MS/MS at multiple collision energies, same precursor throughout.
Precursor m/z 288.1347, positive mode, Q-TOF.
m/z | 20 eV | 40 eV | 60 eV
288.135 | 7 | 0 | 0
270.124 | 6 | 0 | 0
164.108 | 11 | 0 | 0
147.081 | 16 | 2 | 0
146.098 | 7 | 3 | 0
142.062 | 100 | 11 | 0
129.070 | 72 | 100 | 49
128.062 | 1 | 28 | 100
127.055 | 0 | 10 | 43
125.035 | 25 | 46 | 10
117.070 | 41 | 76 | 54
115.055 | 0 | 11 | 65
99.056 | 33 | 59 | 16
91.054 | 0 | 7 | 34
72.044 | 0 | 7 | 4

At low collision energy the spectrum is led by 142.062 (C5H8N3O2+); at high energy, 128.062 (C10H8+) takes over.
1. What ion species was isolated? [M+H]+
2. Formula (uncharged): C15H17N3O3
3. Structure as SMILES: Cc1cc(NC(=O)NC2(CO)Cc3ccccc3C2)no1
